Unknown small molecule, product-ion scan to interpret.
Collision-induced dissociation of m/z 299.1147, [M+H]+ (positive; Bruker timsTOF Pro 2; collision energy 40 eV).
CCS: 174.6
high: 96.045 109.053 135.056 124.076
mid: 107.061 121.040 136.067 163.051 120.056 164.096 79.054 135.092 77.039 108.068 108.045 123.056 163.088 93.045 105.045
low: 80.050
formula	C15H14N4O3
smiles	C1CCC1c1cc(=O)n(Cc2nc(-c3ccco3)no2)cn1
